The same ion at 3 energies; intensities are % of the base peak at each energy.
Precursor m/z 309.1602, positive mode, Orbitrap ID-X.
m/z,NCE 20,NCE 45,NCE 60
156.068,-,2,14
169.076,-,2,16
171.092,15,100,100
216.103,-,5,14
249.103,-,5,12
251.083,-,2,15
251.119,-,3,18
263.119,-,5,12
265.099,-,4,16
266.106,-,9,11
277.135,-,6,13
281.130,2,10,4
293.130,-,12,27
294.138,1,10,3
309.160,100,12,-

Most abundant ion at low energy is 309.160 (C19H21N2O2+); at high energy it is 171.092 (C11H11N2+).
1. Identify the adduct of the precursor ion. [M+H]+
2. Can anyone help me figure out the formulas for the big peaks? 293.130 C18H17N2O2+, 277.135 C18H17N2O+, 266.106 C16H14N2O2+, 265.099 C16H13N2O2+, 263.119 C17H15N2O+, 251.119 C16H15N2O+, 251.083 C15H11N2O2+, 249.103 C16H13N2O+
3. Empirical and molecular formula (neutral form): C19H20N2O2
4. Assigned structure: COc1ccc(C=C2CCCN=C2c2cccnc2)c(OC)c1
5. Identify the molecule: Gts-21
